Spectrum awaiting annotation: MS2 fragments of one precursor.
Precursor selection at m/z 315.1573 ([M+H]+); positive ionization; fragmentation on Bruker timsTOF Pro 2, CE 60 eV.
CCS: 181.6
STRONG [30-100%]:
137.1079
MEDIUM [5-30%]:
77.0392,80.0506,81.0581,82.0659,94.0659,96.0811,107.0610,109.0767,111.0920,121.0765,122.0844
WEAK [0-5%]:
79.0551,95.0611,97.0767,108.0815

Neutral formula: C15H18N6O2. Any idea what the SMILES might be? COc1cnc(-c2noc(C(C)c3c(C)nn(C)c3C)n2)cn1.
